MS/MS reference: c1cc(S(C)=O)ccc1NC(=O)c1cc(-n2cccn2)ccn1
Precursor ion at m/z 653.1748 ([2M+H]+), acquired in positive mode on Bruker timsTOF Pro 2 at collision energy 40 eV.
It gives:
above 30% of base peak | 327.091
below 5% | 138.038; 144.055; 172.051; 309.081
CCS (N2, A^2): 239.8
